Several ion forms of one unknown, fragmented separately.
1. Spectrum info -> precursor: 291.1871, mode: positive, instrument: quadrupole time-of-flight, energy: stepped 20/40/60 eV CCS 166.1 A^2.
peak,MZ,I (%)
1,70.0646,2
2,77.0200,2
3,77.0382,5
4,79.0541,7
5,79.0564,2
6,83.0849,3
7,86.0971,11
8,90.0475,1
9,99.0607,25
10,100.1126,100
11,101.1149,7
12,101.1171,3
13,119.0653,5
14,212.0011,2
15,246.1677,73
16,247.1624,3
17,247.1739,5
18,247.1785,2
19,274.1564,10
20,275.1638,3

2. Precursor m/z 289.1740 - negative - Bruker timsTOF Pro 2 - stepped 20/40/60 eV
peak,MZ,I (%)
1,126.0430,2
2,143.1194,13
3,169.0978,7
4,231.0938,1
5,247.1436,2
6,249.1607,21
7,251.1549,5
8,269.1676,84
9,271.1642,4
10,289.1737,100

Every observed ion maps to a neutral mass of 290.1798 from 291.1871 as [M+H]+; 290.1813 from 289.1740 as [M-H]-.
- Candidate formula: C14H24F2N2O2
- Which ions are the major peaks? from the [M-H]- precursor, 269.1676 C14H22FN2O2-, 251.1549 C14H20FN2O-, 249.1607 C14H21N2O2-, 169.0978 C8H13N2O2-, 143.1194 C7H15N2O-
- Deduced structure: CCC(NC(=O)C1CCC(F)(F)CC1)(C(N)=O)C(C)C
